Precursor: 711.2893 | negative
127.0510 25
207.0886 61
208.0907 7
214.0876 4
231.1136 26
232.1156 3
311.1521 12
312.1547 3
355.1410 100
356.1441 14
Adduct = [2M-H]-
Neutral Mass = 356.1485
Formula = C18H20N4O4
Groups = carboxylic acid; amide; lactam; benzene ring; pyrazole
Smiles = O=C(O)Cn1ccc(NC(=O)C2CC(=O)N(CCc3ccccc3)C2)n1
Instrument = Bruker timsTOF Pro 2
Collision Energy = 40 eV
Ccs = 256.6
